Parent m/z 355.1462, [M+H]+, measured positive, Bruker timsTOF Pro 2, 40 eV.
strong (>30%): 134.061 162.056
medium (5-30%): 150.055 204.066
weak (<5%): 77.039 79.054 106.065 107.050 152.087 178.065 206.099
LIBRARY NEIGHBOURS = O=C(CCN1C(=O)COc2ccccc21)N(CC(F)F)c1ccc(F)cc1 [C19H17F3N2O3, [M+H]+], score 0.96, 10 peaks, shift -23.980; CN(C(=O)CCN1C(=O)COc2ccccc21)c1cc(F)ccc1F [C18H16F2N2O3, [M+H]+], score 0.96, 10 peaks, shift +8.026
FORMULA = C20H19FN2O3
FRAGMENTS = 206.099 C12H13FNO+; 204.066 C11H10NO3+; 150.055 C8H8NO2+
NAME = 4-[3-(7-fluoro-1,2,3,4-tetrahydroquinolin-1-yl)-3-oxopropyl]-3,4-dihydro-2H-1,4-benzoxazin-3-one
SMILES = O=C(CCN1C(=O)COc2ccccc21)N1CCCc2ccc(F)cc21
